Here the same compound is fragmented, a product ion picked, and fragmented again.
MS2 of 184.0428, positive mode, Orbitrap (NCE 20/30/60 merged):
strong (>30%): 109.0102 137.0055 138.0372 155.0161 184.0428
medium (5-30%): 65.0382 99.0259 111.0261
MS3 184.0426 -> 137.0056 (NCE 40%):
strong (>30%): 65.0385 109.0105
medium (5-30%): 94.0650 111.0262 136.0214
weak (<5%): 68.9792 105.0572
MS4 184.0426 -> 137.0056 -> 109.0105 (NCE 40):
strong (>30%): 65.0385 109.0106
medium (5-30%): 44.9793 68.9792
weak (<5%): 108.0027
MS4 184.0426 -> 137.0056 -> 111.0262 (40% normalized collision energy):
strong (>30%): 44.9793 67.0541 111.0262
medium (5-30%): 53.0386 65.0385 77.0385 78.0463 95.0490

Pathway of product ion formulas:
C8H10NO2S+ -(CH5NO)-> C7H5OS+ -(CO)-> C6H5S+
Question: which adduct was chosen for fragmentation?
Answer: [M+H]+
Question: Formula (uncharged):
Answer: C8H9NO2S
Question: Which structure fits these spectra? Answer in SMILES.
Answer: O=C(O)C1NCCc2sccc21
